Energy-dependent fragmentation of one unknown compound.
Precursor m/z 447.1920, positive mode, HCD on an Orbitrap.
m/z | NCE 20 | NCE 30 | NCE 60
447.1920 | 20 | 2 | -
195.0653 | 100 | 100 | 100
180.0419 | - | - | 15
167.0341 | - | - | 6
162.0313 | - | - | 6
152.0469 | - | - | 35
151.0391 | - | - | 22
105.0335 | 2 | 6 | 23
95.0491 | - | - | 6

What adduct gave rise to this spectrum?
[M+H]+
Peak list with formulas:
195.0653 C10H11O4+, 180.0419 C9H8O4+, 152.0469 C8H8O3+, 151.0391 C8H7O3+, 105.0335 C7H5O+
Best-fit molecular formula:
C26H26N2O5
Structure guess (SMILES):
COc1ccc(C(=O)Nc2ccc3c(c2)CN(C(=O)c2ccccc2)CC3)c(OC)c1OC
